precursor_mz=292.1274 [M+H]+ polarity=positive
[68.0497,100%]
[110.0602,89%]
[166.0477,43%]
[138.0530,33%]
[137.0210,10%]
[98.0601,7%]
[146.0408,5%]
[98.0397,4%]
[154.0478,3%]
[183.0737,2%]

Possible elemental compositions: C13H20F2NO2P (+0.5 ppm), C12H16F3N3O2 (+2.3 ppm), C14H17N3O4 (-6.1 ppm), C7H19F2N5O3S (+8.4 ppm); 20 CHNOPSFCl formulas within 10 ppm
Composition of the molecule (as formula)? C12H16F3N3O2
Major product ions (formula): 166.0477 C6H7F3NO+; 138.0530 C5H7F3N+; 137.0210 C5H4F3O+; 110.0602 C6H8NO+; 68.0497 C4H6N+
Propose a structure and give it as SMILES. Cc1noc(C)c1CNC(=O)C1CNCC1C(F)(F)F
Putative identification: (3S,4S)-N-[(3,5-dimethyl-1,2-oxazol-4-yl)methyl]-4-(trifluoromethyl)pyrrolidine-3-carboxamide
MS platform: Bruker timsTOF Pro 2
CE: 40 eV
CCS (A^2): 168.0
